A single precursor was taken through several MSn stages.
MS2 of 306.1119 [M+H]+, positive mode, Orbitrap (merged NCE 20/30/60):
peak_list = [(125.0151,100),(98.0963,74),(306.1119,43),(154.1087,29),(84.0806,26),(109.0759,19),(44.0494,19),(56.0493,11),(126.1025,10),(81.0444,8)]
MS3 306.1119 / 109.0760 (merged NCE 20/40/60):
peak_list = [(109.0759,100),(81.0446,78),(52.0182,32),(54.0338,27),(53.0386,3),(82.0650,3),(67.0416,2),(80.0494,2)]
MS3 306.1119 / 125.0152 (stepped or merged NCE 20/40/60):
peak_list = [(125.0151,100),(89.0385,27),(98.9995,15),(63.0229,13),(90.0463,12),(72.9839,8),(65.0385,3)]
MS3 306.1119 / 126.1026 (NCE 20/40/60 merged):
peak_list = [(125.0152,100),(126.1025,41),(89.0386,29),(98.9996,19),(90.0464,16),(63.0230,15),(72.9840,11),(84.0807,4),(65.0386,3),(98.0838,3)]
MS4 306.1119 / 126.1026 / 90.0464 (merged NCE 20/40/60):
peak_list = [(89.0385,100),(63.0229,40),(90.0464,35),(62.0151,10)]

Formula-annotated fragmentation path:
C14H17ClN5O+, minus C7H11N5O gives C7H6Cl+
What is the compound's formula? C14H16ClN5O. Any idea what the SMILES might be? O=C(Cc1cccc(Cl)c1)N1CCCC(c2nn[nH]n2)C1.
